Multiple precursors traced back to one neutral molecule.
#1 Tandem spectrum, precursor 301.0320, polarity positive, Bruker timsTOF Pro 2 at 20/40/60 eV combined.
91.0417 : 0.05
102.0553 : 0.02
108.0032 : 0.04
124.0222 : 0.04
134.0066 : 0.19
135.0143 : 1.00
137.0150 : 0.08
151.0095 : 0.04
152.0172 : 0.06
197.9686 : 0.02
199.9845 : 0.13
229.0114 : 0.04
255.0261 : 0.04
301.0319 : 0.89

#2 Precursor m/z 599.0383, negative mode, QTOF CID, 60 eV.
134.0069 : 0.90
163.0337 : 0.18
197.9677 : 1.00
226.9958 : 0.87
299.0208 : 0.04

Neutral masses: 300.0247 from 301.0320 as [M+H]+, 300.0228 from 599.0383 as [2M-H]-.
{"formula": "C11H12N2O4S2", "fragments": "from the [M+H]+ precursor, 255.0261 C10H11N2O2S2+; 229.0114 C8H9N2O2S2+; 199.9845 C7H6NO2S2+; 135.0143 C7H5NS+; 134.0066 C7H4NS+", "smiles": "S(=O)(=O)(c1cnc2ccsc2c1)N(C)C(C)C(=O)O", "name": "2-{N-methylthieno[3,2-b]pyridine-6-sulfonamido}propanoic acid"}
